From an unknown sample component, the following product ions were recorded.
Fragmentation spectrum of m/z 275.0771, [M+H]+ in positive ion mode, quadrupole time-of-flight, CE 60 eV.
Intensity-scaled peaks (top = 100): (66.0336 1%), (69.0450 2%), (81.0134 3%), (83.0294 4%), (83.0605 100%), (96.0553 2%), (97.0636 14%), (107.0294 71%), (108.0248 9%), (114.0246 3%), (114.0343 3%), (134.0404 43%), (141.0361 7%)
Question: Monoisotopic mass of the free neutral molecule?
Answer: 274.0688
Question: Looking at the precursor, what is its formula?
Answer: C13H12FN4S+
Question: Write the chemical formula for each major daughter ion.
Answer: 141.0361 C5H7N3S+; 134.0404 C8H5FN+; 107.0294 C7H4F+
Question: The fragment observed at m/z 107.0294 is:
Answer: C7H4F+
Question: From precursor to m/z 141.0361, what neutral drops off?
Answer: C8H5FN
Question: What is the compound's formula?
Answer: C13H11FN4S
Question: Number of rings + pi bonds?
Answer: 10
Question: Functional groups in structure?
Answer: aniline nitrogen, nitrile, thioether, benzene ring, pyrimidine, aryl fluoride
Question: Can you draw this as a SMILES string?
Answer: Cc1cc(N)nc(SCc2cc(C#N)ccc2F)n1
